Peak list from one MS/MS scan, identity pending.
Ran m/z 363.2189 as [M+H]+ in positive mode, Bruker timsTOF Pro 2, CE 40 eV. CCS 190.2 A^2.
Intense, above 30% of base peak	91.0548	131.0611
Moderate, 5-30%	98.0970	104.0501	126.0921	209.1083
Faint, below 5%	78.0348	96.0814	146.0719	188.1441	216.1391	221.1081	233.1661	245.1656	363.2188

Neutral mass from [M+H]+: 363.2189 - 1.0073 = 362.2116 Da.
My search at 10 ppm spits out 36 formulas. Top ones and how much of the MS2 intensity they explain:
C19H27FN4O2 -0.5 ppm, 95%
C22H26N4O +2.7 ppm, 100%
C19H30N4OS -6.7 ppm, 95%
In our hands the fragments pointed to C22H26N4O: +2.7 ppm, RDBE 12.
Consistent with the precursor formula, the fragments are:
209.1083 C14H13N2+, loss of C8H14N2O
188.1441 C13H18N+, loss of C9H9N3O
131.0611 C8H7N2+, loss of C14H20N2O
126.0921 C7H12NO+, loss of C15H15N3
104.0501 C7H6N+, loss of C15H21N3O
98.0970 C6H12N+, loss of C16H15N3O
91.0548 C7H7+, loss of C15H20N4O; benzyl/tropylium
Interpreted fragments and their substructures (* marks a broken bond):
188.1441 *C1(C)CCN(Cc2ccccc2)CC1
131.0611 *Cc1cnn2ccccc12
126.0921 *C(=O)C1(C)CCN(*)CC1
104.0501 *N(*)Cc1ccccc1
Spectrum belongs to 1-benzyl-4-methyl-N-({pyrazolo[1,5-a]pyridin-3-yl}methyl)piperidine-4-carboxamide (C22H26N4O); structure given as N(Cc1cnn2ccccc12)C(=O)C1(C)CCN(Cc2ccccc2)CC1.
